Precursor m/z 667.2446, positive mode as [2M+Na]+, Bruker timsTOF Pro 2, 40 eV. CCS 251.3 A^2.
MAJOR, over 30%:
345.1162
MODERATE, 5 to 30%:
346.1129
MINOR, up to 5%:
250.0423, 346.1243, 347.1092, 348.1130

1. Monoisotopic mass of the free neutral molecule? 322.1264
2. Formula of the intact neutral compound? C15H19FN4OS
